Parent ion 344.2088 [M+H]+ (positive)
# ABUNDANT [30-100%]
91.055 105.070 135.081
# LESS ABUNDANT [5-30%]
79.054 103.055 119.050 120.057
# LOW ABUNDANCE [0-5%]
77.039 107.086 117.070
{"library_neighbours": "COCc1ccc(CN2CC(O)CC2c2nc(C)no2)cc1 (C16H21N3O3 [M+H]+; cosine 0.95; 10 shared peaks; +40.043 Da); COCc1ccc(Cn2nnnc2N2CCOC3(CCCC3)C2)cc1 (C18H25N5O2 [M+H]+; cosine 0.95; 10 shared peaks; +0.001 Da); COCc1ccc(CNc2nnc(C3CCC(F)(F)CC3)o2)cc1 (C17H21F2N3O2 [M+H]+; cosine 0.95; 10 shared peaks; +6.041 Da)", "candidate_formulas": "C12H31Cl2N7 (-0.8 ppm), C18H25N5O2 (+2.0 ppm), C12H27F2N5O4 (-4.6 ppm), C17H29NO6 (+5.9 ppm); 29 CHNOPSFCl formulas within 10 ppm", "formula": "C18H25N5O2", "precursor_ion": "C18H26N5O2+", "diagnostic_ions": "91.055 = benzyl/tropylium; 77.039 = phenyl", "groups": "methoxy, benzene ring", "smiles": "COCc1ccc(Cn2nnnc2N2CCOCC3(CCC3)C2)cc1", "instrument": "Bruker timsTOF Pro 2", "collision_energy": "40 eV", "ccs": "180.3"}
